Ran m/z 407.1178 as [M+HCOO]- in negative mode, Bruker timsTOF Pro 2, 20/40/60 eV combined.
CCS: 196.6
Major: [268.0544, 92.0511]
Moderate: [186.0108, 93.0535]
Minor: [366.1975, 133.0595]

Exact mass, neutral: 362.1197. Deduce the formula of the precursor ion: C20H21ClFN2O4-. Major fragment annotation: 268.0544 C13H12ClFNO2-; 92.0511 C6H6N-. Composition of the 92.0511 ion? C6H6N-. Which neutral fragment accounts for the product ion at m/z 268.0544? C7H9NO2. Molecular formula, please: C19H20ClFN2O2. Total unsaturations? 10. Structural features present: amide, alcohol, benzene ring, pyridine, piperidine, aryl fluoride, aryl chloride. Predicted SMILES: O=C(Cc1ccc(F)cc1Cl)N1CCC(O)(Cc2ccncc2)CC1.
